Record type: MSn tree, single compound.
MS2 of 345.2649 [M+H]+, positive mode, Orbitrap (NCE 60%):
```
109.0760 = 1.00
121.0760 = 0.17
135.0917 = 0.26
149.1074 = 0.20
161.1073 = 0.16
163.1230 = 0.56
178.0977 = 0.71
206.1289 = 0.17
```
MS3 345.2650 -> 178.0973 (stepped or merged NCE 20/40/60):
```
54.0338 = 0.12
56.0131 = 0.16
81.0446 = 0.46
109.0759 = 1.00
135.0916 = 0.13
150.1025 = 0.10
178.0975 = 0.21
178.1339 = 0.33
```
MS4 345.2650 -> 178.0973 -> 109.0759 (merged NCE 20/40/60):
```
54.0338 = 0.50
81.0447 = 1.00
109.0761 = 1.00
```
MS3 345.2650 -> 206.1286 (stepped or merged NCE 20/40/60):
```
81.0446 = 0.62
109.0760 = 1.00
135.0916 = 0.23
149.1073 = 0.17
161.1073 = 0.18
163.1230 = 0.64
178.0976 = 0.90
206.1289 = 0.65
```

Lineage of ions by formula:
C20H33N4O+ -(C11H21N)-> C9H12N3O+ -(C3H3NO)-> C6H9N2+
C20H33N4O+ -(C9H17N)-> C11H16N3O+
Formula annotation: C20H32N4O. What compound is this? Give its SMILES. CCn1cc(C2CCN(C(=O)NCCC3=CCCCCC3)CC2)cn1.
